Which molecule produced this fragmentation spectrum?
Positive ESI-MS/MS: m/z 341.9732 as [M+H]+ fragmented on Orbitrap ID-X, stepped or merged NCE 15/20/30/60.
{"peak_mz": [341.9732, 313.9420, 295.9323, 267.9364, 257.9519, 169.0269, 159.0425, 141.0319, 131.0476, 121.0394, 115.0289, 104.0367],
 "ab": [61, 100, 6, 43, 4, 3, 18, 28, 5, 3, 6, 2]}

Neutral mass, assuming [M+H]+: 341.9732 - 1.0073 = 340.9659 Da.
Elemental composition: C11H8IN3O2, -0.6 ppm, RDBE 9.
The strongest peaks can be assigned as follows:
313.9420 C9H5IN3O2+, loss of ethylene (C2H4)
295.9323 C9H3IN3O+, loss of ethanol (C2H6O)
267.9364 C8H3IN3+, loss of C3H6O2
159.0425 C8H5N3O+, loss of C3H4IO
141.0319 C8H3N3+, loss of C3H6IO2
Give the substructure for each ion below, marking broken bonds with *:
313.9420 *OC(=O)c1nc2c(C#N)cccn2c1I
295.9323 *C(=O)c1nc2c(C#N)cccn2c1I
267.9364 *c1nc2c(C#N)cccn2c1I
141.0319 *c1nc2c(C#N)cccn2c1*
Annotation: CCOC(=O)c1nc2c(C#N)cccn2c1I, C11H8IN3O2
